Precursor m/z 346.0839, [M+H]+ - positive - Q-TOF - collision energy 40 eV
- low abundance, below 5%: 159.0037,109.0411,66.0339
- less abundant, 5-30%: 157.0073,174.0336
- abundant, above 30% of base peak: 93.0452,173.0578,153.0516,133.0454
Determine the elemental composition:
C14H14F3N3O2S
Annotated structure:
CC(Nc1ncccc1S(N)(=O)=O)c1ccc(C(F)(F)F)cc1
Known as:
2-({1-[4-(trifluoromethyl)phenyl]ethyl}amino)pyridine-3-sulfonamide
